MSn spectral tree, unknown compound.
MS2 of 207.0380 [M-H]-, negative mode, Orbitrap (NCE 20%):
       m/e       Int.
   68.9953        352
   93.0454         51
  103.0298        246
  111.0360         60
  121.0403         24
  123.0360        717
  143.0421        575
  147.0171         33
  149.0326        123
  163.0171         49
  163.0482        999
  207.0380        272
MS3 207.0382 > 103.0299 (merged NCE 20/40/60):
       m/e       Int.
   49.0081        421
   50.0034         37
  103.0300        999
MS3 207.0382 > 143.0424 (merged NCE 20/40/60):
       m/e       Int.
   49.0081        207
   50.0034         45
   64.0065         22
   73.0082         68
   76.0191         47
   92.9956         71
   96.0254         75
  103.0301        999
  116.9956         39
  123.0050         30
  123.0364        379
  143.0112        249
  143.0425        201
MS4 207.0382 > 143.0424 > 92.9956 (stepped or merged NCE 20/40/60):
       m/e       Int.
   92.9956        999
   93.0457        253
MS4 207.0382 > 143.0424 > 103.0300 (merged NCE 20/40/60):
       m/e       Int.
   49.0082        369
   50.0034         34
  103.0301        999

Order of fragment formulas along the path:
C7H6F3N2O2- -(CH3F3O2)-> C6H3N2-
C7H6F3N2O2- -(CHFO2)-> C6H5F2N2- -(F2H2)-> C6H3N2-
{"formula": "C7H7F3N2O2", "smiles": "c1(C(F)(F)F)nn(CC(=O)O)cc1C"}
